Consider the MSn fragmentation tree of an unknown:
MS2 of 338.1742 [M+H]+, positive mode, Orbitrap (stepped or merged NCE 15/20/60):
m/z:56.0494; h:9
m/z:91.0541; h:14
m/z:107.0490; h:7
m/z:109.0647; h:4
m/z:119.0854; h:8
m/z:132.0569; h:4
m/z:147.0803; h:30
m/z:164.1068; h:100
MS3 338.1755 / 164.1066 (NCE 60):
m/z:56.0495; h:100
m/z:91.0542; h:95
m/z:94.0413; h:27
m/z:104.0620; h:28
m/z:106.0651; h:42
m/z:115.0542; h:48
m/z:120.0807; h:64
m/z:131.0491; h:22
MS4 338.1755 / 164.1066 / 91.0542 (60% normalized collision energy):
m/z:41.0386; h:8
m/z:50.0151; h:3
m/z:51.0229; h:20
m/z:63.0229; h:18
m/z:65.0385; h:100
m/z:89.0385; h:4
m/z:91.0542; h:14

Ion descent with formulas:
C21H24NO3+, minus C11H10O2 gives C10H14NO+, minus C3H7NO gives C7H7+
Anyone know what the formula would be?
C21H23NO3
Structure, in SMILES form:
C1(NC(=O)C2CCCc3c(O)cccc32)(c2cccc(OC)c2)CC1
